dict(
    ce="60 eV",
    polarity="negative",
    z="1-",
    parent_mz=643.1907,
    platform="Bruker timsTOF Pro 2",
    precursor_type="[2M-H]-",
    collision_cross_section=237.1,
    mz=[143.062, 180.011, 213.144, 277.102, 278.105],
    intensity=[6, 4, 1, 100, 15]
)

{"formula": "C15H18N2O4S", "fragments": "180.011 C8H6NO2S-", "smiles": "N#CCc1cccc(S(=O)(=O)N2CCCCC2CC(=O)O)c1"}
